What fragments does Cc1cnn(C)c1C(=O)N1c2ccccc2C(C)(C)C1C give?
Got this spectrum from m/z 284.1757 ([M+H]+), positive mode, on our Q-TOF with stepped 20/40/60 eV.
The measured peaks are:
123.056: 21 [C6H7N2O+]
128.052: 9 [C9H6N+]
130.065: 17 [C9H8N+]
131.073: 22 [C9H9N+]
145.089: 8 [C10H11N+]
146.097: 33 [C10H12N+]
188.107: 8 [C12H14NO+]
284.176: 100 [C17H22N3O+]
